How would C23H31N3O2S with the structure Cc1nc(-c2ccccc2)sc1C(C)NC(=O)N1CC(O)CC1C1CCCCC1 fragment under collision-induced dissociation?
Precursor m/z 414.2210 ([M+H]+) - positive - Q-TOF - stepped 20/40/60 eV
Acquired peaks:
245.0749 999
414.2214 728
202.0669 297
176.0534 154
247.0723 63
201.0487 50
175.0456 37
170.1547 35
Collision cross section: 208.4
